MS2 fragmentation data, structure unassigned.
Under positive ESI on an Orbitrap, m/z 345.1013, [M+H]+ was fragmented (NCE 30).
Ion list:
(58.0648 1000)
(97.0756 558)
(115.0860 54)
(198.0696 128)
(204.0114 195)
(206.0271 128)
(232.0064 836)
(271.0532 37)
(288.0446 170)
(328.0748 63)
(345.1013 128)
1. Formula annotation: C16H16N4O3S
2. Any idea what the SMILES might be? CNC(C)Cc1noc(-c2cnc(-c3ccc4c(c3)OCO4)s2)n1
